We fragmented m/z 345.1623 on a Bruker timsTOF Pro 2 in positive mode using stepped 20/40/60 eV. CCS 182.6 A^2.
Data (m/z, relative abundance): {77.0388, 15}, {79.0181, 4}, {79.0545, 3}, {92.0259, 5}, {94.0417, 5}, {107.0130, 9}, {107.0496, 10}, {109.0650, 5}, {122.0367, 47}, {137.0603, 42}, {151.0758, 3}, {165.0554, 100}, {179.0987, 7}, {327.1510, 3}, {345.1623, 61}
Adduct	[M+H]+
Formula	C19H21FN2O3
Smiles	COc1cc(OC)cc(C(=O)Nc2c(F)cccc2N2CCCC2)c1
